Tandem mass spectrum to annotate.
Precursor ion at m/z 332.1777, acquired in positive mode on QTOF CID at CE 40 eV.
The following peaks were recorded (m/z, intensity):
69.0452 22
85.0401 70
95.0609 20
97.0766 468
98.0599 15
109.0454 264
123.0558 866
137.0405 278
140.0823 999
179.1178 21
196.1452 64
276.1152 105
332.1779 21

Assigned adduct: [M+H]+. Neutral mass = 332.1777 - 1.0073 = 331.1704 Da.
38 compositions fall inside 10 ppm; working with C18H22FN3O2 (+2.5 ppm; RDBE 9).
How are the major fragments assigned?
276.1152 C14H15FN3O2+, loss of butene (C4H8)
140.0823 C6H10N3O+, loss of C12H13FO
137.0405 C8H6FO+, loss of C10H17N3O
123.0558 C6H7N2O+, loss of C12H16FNO
109.0454 C7H6F+, loss of C11H17N3O2; fluorobenzyl
97.0766 C5H9N2+, loss of C13H14FNO2
Confirmed: CCc1c(C(=O)NC2COc3cccc(F)c32)cnn1CC(C)C (C18H22FN3O2).
